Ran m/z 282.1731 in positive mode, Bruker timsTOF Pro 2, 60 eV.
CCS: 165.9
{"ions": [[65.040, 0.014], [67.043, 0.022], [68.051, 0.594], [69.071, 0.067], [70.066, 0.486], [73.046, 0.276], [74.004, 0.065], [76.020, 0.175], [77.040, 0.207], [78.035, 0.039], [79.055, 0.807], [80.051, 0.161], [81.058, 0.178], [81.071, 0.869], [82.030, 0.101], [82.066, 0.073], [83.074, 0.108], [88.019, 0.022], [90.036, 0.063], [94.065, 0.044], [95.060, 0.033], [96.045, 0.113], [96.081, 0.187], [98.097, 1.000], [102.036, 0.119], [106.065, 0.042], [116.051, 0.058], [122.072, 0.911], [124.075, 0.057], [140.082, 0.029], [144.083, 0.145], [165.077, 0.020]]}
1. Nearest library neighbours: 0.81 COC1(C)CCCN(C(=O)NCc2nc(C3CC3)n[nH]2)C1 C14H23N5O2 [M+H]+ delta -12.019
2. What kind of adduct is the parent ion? [M+H]+
3. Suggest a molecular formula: C13H20FN5O
4. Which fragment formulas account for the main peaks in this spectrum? 122.072 C6H8N3+, 98.097 C6H12N+, 81.071 C6H9+, 70.066 C4H8N+, 68.051 C4H6N+
5. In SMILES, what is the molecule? CC1(F)CCCN(C(=O)NCc2nc(C3CC3)n[nH]2)C1
6. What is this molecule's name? N-[(3-cyclopropyl-1H-1,2,4-triazol-5-yl)methyl]-3-fluoro-3-methylpiperidine-1-carboxamide
